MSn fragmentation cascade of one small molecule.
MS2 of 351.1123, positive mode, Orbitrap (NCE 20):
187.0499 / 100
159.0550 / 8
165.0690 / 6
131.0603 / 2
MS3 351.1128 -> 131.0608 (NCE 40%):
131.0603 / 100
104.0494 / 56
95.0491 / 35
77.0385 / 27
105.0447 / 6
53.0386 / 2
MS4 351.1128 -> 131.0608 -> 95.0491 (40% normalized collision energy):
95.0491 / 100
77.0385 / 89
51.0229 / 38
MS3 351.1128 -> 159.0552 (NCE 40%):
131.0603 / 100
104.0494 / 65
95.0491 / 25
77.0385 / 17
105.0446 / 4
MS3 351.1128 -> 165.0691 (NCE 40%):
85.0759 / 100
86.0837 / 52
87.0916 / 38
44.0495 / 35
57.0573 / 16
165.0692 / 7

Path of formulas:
C15H19N4O4S+ -(C7H12N2O4S)-> C8H7N2+
C15H19N4O4S+ -(C6H12N2O3S)-> C9H7N2O+
C15H19N4O4S+ -(C10H6N2O2)-> C5H13N2O2S+
adduct: [M+H]+
formula: C15H18N4O4S
smiles: CS(=O)(=O)N1CCN(C(=O)Cn2c(=O)cnc3ccccc32)CC1
